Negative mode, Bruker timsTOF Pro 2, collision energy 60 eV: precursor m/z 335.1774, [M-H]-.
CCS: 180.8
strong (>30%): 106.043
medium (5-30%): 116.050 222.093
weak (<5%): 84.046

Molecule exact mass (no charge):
336.1838
Proposed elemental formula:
C21H24N2O2
Main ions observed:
222.093 C15H12NO-; 116.050 C8H6N-; 106.043 C7H6O-
functional_groups:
lactam; phenol; aniline nitrogen; benzene ring
Give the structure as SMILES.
c1(O)cccc(CN2CC(CCN3CCCC3=O)c3ccccc32)c1
Assigned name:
1-(2-{1-[(3-hydroxyphenyl)methyl]-2,3-dihydro-1H-indol-3-yl}ethyl)pyrrolidin-2-one
